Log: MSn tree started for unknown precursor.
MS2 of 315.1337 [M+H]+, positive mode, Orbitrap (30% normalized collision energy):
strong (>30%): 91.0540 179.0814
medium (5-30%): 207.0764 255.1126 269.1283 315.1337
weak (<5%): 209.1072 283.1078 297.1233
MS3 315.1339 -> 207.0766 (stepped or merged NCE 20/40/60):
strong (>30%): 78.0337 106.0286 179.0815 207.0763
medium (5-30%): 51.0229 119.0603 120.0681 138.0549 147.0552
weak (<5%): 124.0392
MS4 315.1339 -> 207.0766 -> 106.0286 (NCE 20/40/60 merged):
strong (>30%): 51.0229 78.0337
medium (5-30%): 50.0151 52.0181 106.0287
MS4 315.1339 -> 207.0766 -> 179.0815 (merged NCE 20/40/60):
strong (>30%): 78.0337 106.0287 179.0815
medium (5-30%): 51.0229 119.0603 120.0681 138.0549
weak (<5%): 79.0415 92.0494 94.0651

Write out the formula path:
C17H19N2O4+ -(C7H8O)-> C10H11N2O3+ -(CO)-> C9H11N2O2+
formula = C17H18N2O4
smiles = COC(=O)C(=Cc1cnc(C)n1Cc1ccccc1)CC(=O)O
